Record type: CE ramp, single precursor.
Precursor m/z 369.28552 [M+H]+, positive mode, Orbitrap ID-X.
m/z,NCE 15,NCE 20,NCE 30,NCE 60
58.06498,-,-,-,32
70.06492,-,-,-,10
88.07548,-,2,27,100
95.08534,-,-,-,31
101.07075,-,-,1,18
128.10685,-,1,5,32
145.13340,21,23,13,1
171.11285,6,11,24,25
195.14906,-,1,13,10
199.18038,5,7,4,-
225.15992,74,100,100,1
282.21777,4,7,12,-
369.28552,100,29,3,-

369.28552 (C19H37N4O3+) rules the low-energy spectrum, and 88.07548 (C4H10NO+) rules the high-energy one.
Q: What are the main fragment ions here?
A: 282.21777 C15H28N3O2+; 225.15992 C12H21N2O2+; 195.14906 C11H19N2O+; 171.11285 C8H15N2O2+; 145.13340 C7H17N2O+; 128.10685 C7H14NO+; 101.07075 C4H9N2O+; 95.08534 C7H11+
Q: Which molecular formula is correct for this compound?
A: C19H36N4O3
Q: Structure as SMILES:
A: CC(CNC(=O)NCC1(N2CCOCC2)CCCCC1)N1CCOCC1
